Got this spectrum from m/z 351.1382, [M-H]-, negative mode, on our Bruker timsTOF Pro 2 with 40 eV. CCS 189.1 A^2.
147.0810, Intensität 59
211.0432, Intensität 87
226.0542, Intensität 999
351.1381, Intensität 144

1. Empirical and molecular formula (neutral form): C17H24N2O4S
2. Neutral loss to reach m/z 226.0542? C7H11NO
3. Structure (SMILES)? CC1(C)Cc2cc(S(=O)(=O)NC3CCC(=O)NC3(C)C)ccc2O1
